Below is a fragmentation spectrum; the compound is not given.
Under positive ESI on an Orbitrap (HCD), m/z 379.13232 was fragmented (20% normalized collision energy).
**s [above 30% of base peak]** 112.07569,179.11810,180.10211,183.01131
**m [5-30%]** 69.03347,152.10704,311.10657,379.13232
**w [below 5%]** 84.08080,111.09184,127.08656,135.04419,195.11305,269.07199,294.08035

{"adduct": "[M+H]+", "precursor_ion": "C18H23N2O5S+", "diagnostic_ions": "84.08080 = tetrahydropyridinium (piperidine type)", "formula": "C18H22N2O5S", "groups": "amide, sulfonamide, benzene ring, piperidine", "smiles": "c1cc2c(cc1S(=O)(=O)NC(=O)C1CCN(C(=O)C3CC3)CC1)CCO2"}
